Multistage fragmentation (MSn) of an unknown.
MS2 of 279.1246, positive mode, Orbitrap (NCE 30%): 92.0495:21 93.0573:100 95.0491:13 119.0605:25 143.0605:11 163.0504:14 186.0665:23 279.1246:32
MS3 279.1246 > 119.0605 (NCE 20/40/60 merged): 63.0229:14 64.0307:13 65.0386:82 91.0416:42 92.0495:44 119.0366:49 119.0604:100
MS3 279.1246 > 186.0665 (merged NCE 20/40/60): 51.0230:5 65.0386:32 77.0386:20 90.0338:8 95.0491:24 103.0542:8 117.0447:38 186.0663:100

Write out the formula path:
C16H15N4O+ -(C9H8N2O)-> C7H7N2+
C16H15N4O+ -(C6H7N)-> C10H8N3O+
What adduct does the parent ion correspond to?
[M+H]+
What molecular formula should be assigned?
C16H14N4O
Best-matching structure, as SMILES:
CC1=NN(c2ccccc2)C(=O)C1N=Nc1ccccc1
